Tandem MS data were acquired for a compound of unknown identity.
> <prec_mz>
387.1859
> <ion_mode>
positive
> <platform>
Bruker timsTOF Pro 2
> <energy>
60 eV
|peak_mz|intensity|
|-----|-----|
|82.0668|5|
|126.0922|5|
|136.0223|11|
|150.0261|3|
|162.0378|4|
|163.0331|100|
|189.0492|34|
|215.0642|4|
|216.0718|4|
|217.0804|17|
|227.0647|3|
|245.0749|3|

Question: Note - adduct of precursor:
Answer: [M+H]+
Question: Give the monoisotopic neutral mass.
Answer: 386.1776
Question: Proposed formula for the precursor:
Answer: C20H27N4O2S+
Question: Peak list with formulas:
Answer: 217.0804 C12H13N2S+; 215.0642 C12H11N2S+; 189.0492 C10H9N2S+; 163.0331 C8H7N2S+; 162.0378 C9H8NS+; 136.0223 C7H6NS+; 126.0922 C7H12NO+; 82.0668 C5H8N+
Question: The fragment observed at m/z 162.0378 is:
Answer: C9H8NS+
Question: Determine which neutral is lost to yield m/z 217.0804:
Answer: C8H14N2O2
Question: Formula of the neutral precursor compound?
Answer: C20H26N4O2S
Question: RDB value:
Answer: 10
Question: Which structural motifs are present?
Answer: amide, aniline nitrogen, benzene ring, piperidine, thiazole
Question: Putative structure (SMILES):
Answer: NC(=O)CC1CCN(C(=O)C2CCN(c3nc4ccccc4s3)CC2)CC1
